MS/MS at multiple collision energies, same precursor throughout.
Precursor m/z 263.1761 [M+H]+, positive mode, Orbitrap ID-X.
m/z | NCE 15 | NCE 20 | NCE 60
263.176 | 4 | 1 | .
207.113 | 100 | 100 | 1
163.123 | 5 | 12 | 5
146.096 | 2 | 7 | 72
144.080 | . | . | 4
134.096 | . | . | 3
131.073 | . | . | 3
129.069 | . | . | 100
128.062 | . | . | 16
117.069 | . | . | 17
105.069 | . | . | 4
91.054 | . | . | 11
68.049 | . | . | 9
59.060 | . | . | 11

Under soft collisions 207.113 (C11H15N2O2+) leads; under hard collisions 129.069 (C10H9+) leads.
1. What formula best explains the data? C15H22N2O2
2. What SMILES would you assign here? CC(C)(C)OC(=O)NC1CNCC1c1ccccc1
